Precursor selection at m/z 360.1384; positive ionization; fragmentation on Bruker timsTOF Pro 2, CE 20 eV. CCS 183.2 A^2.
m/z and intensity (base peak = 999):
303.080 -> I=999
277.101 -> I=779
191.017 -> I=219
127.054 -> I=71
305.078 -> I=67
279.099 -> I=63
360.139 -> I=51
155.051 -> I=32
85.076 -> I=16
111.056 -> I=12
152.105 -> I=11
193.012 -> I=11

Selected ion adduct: [M+H]+. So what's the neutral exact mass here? 359.1304. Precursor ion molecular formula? C18H22N3O3S+. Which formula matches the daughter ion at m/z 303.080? C15H15N2O3S+. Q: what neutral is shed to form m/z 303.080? C3H7N. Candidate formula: C18H21N3O3S. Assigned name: N-cyclopropyl-4-(naphthalene-2-sulfonyl)piperazine-1-carboxamide. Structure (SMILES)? O=C(NC1CC1)N1CCN(S(=O)(=O)c2ccc3ccccc3c2)CC1.
